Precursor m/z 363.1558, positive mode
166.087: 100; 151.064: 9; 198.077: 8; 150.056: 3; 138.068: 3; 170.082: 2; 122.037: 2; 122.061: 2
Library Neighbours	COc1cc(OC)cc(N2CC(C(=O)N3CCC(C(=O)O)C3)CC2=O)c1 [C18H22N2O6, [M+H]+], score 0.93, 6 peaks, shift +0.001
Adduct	[M+H]+
Formula	C18H22N2O6
Fragments	198.077 C9H12NO4+, 166.087 C9H12NO2+, 151.064 C8H9NO2+
Smiles	c1(OC)ccc(N2CC(C(=O)N3CCC(C(=O)O)C3)CC2=O)cc1OC
Name	1-[1-(3,4-dimethoxyphenyl)-5-oxopyrrolidine-3-carbonyl]pyrrolidine-3-carboxylic acid
Instrument	Bruker timsTOF Pro 2
Collision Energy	40 eV
Ccs	188.0
